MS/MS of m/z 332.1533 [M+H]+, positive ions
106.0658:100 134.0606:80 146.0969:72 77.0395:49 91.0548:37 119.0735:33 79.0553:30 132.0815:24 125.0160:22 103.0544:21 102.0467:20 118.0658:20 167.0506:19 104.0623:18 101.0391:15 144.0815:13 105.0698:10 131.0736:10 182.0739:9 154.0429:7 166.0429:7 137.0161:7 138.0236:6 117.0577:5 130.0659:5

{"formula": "C18H22ClN3O", "diagnostic_ions": "125.0160 = chlorobenzyl; 91.0548 = benzyl/tropylium; 77.0395 = phenyl", "groups": "amide; tertiary amine; benzene ring; pyridine; aryl chloride", "smiles": "c1(Cl)ccc(C(CN(C)C)NC(=O)Cc2ccc(C)nc2)cc1", "instrument": "Bruker timsTOF Pro 2", "collision_energy": "60 eV", "ccs": "182.0"}
